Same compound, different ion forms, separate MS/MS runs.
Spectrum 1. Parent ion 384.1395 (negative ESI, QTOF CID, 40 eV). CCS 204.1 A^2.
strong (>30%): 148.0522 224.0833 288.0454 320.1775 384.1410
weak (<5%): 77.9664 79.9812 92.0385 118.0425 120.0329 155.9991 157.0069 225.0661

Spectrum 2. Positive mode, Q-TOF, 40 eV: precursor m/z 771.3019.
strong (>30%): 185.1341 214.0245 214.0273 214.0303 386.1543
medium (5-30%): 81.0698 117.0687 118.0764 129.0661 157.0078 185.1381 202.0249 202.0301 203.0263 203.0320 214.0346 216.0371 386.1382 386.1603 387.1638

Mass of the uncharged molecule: 385.1468 from 384.1395 as [M-H]-; 385.1473 from 771.3019 as [2M+H]+.
FORMULA: C20H23N3O3S
FRAGMENTS: from the [2M+H]+ precursor, 214.0273 C7H8N3O3S+; 185.1341 C14H17+; 157.0078 C5H5N2O2S+; 118.0764 C9H10+; 117.0687 C9H9+
SMILES: NS(=O)(=O)c1ccc(C(=O)N2CC3(CCCCC3)C2c2ccccc2)nc1
